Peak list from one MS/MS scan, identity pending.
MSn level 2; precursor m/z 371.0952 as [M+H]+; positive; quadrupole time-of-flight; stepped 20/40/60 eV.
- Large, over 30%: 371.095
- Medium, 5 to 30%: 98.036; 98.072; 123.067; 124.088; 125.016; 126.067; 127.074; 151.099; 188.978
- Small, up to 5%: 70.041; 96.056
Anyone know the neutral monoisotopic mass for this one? 370.0866
Precursor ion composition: C15H20ClN4O3S+
Which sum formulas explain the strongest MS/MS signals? 151.099 C7H11N4+; 126.067 C5H8N3O+; 124.088 C6H10N3+; 98.072 C4H8N3+; 98.036 C3H4N3O+
Note: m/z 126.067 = C5H8N3O+
Q: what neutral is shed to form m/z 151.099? C8H9ClO3S
From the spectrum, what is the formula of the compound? C15H19ClN4O3S
What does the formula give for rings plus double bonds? 8
Functional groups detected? sulfonamide; benzene ring; morpholine; aryl chloride
Canonical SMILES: CCn1cnnc1C1CN(S(=O)(=O)c2c(C)cccc2Cl)CCO1
